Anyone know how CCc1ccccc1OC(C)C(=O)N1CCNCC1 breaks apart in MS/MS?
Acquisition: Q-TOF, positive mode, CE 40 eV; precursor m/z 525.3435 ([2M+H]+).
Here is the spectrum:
mass=113.109, height=229 (C6H13N2+)
mass=142.111, height=116 (C7H14N2O+)
mass=149.099, height=160 (C10H13O+)
mass=220.137, height=44 (C13H18NO2+)
mass=245.166, height=21
mass=263.176, height=999
CCS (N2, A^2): 229.3
